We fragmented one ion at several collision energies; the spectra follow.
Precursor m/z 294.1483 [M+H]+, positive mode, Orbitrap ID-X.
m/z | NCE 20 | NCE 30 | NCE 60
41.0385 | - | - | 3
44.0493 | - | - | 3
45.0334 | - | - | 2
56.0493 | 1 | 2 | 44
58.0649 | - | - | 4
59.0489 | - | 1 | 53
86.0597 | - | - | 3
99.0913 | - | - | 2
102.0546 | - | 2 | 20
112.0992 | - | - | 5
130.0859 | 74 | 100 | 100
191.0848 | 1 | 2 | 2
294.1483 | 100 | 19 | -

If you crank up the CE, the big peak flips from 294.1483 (C11H24N3O4S+) to 130.0859 (C6H12NO2+).
Fragments	130.0859 C6H12NO2+, 102.0546 C4H8NO2+, 59.0489 C3H7O+, 56.0493 C3H6N+
Formula	C11H23N3O4S
Smiles	N1(CCNC(=O)COCC)CCN(S(C)(=O)=O)CC1
